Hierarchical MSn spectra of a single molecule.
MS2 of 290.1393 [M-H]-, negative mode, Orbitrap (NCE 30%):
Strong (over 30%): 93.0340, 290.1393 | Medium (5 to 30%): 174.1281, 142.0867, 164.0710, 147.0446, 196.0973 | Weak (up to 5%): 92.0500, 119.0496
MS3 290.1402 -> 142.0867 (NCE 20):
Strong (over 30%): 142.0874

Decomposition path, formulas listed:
C16H20NO4- -(C9H8O2)-> C7H12NO2-
Q: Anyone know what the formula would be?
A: C16H21NO4
Q: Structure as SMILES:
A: CC(Oc1ccccc1)C(=O)N1CCC(CC(=O)O)CC1
